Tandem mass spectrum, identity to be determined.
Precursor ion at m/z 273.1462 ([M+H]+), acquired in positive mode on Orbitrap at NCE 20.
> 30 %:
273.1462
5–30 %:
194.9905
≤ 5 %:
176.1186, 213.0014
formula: C13H16N6O
smiles: O=c1[nH]nc(CNc2nc(C3CC3)nc3c2CCC3)[nH]1
